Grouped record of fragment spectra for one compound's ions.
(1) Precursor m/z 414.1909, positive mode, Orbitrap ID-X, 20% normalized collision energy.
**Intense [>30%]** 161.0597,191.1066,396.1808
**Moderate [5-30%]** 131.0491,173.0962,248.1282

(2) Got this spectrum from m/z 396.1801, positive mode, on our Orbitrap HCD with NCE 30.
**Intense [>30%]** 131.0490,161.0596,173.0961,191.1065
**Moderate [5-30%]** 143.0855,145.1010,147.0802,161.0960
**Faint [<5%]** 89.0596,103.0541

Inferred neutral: 413.1836 from 414.1909 as [M+H]+, 413.1834 from 396.1801 as [M+H-H2O]+
FORMULA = C23H27NO6
FRAGMENTS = from the [M+H]+ precursor, 396.1808 C23H26NO5+; 248.1282 C14H18NO3+; 191.1066 C12H15O2+; 161.0597 C10H9O2+; 131.0491 C9H7O+
SMILES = COc1ccccc1C1(C(=O)NCCC(O)c2ccc3c(c2)OCO3)CCOCC1
